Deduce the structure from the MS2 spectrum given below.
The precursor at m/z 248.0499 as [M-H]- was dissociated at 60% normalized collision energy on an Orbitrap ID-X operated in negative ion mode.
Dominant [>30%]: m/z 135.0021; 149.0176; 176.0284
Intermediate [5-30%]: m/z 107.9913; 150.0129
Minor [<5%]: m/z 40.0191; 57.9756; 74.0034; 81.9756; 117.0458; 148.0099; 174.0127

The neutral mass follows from [M-H]- as 248.0499 + 1.0073 = 249.0572 Da.
15 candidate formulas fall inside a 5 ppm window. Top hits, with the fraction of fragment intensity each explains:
C11H11N3O2S -0.1 ppm, 100%
C5H10F3N3O5 -0.3 ppm, 85%
C10H13ClFNO3 +1.5 ppm, 85%
The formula C11H11N3O2S best accounts for the observed fragments, at -0.1 ppm and RDBE 8.
Diagnostic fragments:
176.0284 C8H6N3S-, loss of C3H4O2
150.0129 C6H4N3S-, loss of C5H6O2
149.0176 C7H5N2S-, loss of C4H5NO2
135.0021 C6H3N2S-, loss of C5H7NO2
Fragment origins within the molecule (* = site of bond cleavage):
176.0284 *CCN(*)c1ncnc2sccc12
150.0129 *N(*)c1ncnc2sccc12
135.0021 *c1ncnc2sccc12
So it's O=C(O)C1CCCN1c1ncnc2sccc12, which fits C11H11N3O2S.
